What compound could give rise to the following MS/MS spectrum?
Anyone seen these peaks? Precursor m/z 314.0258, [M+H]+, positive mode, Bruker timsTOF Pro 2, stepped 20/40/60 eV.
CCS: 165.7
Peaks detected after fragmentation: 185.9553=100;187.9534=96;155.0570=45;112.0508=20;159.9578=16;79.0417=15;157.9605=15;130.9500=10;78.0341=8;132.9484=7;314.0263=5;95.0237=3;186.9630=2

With [M+H]+ as the ion type, we get M = 314.0258 - 1.0073 = 313.0185.
The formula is C10H12BrN5O2 (+3.5 ppm, RDBE 7).
Main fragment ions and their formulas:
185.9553 C6H5BrNO+, loss of C4H8N4O
157.9605 C5H5BrN+, loss of C5H8N4O2
155.0570 C5H7N4O2+, loss of C5H6BrN
112.0508 C4H6N3O+, loss of C6H7BrN2O
79.0417 C5H5N+, loss of C5H8BrN4O2
78.0341 C5H4N+, loss of C5H9BrN4O2
Spectrum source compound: Cn1cc(Br)cc1C(=O)NCCc1n[nH]c(=O)[nH]1, C10H12BrN5O2.
